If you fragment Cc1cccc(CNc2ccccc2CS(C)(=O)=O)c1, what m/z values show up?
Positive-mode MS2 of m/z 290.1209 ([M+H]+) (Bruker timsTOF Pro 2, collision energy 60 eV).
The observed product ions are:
77.040 : 47 <C6H5+> | 79.056 : 35 <C6H7+> | 91.055 : 13 <C7H7+> | 103.055 : 29 <C8H7+> | 105.071 : 100 <C8H9+> |
106.069 : 15 | 117.059 : 3 <C8H7N+> | 118.066 : 3 <C8H8N+> | 178.078 : 5 <C14H10+> | 180.081 : 6 <C13H10N+> |
194.097 : 6 <C14H12N+>
